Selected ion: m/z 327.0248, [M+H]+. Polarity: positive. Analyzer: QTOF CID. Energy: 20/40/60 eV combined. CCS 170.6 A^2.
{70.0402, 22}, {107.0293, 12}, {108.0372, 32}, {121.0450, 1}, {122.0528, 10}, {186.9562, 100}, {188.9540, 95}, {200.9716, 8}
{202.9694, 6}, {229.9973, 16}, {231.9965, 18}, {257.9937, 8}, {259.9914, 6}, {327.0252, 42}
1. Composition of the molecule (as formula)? C12H12BrFN4O
2. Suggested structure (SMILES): CC(C(=O)NCc1cc(Br)ccc1F)n1cncn1
